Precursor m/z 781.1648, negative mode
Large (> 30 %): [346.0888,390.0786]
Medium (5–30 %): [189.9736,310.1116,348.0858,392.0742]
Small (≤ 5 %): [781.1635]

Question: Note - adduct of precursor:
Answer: [2M-H]-
Question: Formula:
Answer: C16H22ClNO6S
Question: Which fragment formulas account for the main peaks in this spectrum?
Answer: 390.0786 C16H21ClNO6S-; 346.0888 C15H21ClNO4S-; 310.1116 C15H20NO4S-; 189.9736 C6H5ClNO2S-
Question: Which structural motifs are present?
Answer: carboxylic acid; alcohol; sulfonamide; benzene ring; aryl chloride
Question: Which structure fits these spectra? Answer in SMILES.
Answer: CC(C)(CNS(=O)(=O)c1ccc(C(=O)O)c(Cl)c1)C1(O)CCOCC1
Question: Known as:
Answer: 2-chloro-4-{[2-(4-hydroxyoxan-4-yl)-2-methylpropyl]sulfamoyl}benzoic acid
Question: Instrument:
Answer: Bruker timsTOF Pro 2
Question: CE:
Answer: stepped 20/40/60 eV
Question: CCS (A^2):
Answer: 261.6
